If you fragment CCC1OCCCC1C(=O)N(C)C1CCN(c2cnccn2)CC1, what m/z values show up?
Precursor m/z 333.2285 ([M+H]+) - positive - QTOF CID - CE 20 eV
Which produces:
Ion m/z,INTENSITY,annotation
71.0502,3,C4H7O+
108.0563,11,C5H6N3+
113.0968,17,C7H13O+
141.0916,7,C8H13O2+
162.1033,45,C9H12N3+
193.1457,100,C10H17N4+
333.2292,97,C18H29N4O2+
Collision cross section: 183.9
